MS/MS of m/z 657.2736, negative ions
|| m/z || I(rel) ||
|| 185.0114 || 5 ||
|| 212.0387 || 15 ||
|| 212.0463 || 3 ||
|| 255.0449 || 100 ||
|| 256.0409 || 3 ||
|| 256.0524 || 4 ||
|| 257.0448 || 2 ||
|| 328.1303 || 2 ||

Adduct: [2M-H]-. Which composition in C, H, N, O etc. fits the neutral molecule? C14H23N3O4S. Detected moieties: methoxy, sulfonamide, urea, benzene ring. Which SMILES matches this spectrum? COc1ccc(CCNC(=O)NC(C)(C)C)cc1S(N)(=O)=O. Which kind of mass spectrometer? Bruker timsTOF Pro 2. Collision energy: 60 eV. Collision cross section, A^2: 241.1.
